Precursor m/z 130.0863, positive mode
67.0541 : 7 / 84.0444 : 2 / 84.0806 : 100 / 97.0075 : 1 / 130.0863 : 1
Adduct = [M+H]+
Formula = C6H11NO2
Neutral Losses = CH2O2 (formic acid (or H2O + CO)) to 84.0806
Np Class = Amino acids and Peptides > Small peptides
Smiles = NC1(C(=O)O)CCCC1
Name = cycloleucine
Instrument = Orbitrap ID-X
Collision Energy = NCE 30
